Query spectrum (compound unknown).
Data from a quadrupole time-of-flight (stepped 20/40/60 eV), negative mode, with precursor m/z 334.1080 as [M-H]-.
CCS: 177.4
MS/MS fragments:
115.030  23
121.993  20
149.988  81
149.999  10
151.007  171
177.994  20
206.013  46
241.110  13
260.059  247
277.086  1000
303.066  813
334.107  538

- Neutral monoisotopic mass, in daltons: 335.1149
- Give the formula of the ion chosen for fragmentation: C15H17ClN5O2-
- Formula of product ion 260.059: C13H11ClN3O-
- Annotated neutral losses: CH5N (methylamine) to 303.066
- what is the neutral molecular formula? C15H18ClN5O2
- Equivalents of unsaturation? 9
- What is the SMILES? CNC(=O)NC1CCN(C(=O)c2n[nH]c3ccc(Cl)cc23)CC1
